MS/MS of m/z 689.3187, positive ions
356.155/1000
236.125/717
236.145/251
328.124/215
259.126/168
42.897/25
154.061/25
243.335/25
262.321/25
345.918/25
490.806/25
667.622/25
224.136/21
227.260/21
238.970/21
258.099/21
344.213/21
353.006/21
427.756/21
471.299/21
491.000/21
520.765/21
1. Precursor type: [2M+Na]+
2. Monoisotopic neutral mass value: 333.1653
3. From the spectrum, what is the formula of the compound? C18H21F2N3O
4. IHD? 9
5. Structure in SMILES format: CCc1nnc(C23CCC2CCN3Cc2c(F)ccc(C)c2F)o1
6. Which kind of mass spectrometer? Bruker timsTOF Pro 2
7. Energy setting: 60 eV
8. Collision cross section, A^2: 239.1
